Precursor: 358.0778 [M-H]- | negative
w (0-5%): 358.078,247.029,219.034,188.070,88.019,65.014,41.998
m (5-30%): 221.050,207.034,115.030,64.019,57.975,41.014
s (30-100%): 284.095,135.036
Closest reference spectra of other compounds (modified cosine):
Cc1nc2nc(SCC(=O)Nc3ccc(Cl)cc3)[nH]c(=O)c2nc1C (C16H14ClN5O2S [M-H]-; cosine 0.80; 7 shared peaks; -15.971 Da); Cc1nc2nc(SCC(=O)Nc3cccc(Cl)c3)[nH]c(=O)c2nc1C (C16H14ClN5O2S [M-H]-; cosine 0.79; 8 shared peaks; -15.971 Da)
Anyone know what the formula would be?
C16H14FN5O2S
Any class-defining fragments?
41.998 = cyanate
Connectivity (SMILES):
Cc1nc2nc(SCC(=O)Nc3ccc(F)cc3)[nH]c(=O)c2nc1C
Instrument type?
Orbitrap ID-X, MSn scans merged into one pseudo-MS2
CE:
NCE 20/30/40/60 merged
